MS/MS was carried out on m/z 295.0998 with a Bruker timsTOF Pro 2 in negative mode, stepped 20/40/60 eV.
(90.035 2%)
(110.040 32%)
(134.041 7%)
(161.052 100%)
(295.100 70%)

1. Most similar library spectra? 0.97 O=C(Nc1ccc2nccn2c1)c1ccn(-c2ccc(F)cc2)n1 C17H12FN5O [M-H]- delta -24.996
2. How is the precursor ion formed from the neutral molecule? [M-H]-
3. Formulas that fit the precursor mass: C16H13FN4O (-0.9 ppm), C19H12N4 (+3.0 ppm), C16H16N4S (-8.4 ppm); 36 CHNOPSFCl formulas within 10 ppm
4. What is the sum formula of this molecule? C16H13FN4O
5. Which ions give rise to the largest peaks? 161.052 C9H6FN2-
6. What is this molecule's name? 1-(4-fluorophenyl)-N-(5-methylpyridin-3-yl)-1H-pyrazole-3-carboxamide
7. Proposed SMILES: Cc1cncc(NC(=O)c2ccn(-c3ccc(F)cc3)n2)c1
